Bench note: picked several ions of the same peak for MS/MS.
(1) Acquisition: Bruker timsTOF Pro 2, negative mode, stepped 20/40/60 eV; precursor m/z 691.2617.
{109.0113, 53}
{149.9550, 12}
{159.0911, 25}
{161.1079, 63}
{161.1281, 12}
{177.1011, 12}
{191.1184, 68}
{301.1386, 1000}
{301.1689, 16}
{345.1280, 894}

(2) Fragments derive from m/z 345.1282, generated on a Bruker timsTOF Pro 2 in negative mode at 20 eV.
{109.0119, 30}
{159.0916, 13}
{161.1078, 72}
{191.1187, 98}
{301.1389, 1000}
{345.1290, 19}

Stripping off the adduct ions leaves 346.1345 from 691.2617 as [2M-H]-; 346.1355 from 345.1282 as [M-H]-.
{"formula": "C18H22N2O3S", "fragments": "from the [2M-H]- precursor, 345.1280 C18H21N2O3S-, 301.1386 C17H21N2OS-, 191.1184 C11H15N2O-, 161.1079 C10H13N2-, 109.0113 C6H5S-", "smiles": "c1c(C(=O)O)sc(C)c1CN1CCN(c2ccccc2OC)CC1"}
